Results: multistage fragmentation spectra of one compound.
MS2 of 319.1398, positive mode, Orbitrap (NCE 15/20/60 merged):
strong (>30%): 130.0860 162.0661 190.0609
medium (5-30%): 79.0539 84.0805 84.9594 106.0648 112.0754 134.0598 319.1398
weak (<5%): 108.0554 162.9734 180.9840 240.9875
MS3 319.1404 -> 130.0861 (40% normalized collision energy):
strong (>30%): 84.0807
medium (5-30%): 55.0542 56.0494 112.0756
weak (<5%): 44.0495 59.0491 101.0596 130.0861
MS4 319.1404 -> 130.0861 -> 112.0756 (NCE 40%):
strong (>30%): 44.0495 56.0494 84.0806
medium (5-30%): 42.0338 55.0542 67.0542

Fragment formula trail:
C15H19N4O4+ -(C9H7N3O2)-> C6H12NO2+ -(H2O)-> C6H10NO+
1. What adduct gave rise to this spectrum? [M+H]+
2. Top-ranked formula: C15H18N4O4
3. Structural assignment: Cc1nc2cc[nH]n2c(=O)c1CC(=O)N1CCCC(C(=O)O)C1
